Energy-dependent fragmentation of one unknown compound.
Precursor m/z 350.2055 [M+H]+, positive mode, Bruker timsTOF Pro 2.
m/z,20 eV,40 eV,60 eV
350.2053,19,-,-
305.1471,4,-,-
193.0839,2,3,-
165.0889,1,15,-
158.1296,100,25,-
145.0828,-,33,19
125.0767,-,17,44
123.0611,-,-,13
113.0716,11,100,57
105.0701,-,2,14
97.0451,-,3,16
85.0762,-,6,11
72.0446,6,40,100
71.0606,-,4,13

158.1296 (C7H16N3O+) rules the low-energy spectrum, and 72.0446 (C3H6NO+) rules the high-energy one.
Q: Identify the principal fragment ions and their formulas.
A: 165.0889 C8H12F3+; 158.1296 C7H16N3O+; 145.0828 C8H11F2+; 113.0716 C5H9N2O+; 105.0701 C8H9+; 97.0451 C6H6F+; 85.0762 C4H9N2+; 72.0446 C3H6NO+
Q: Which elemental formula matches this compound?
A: C16H26F3N3O2
Q: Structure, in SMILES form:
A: CN(C)C(=O)N1CCN(C(=O)CC2CCC(C(F)(F)F)CC2)CC1
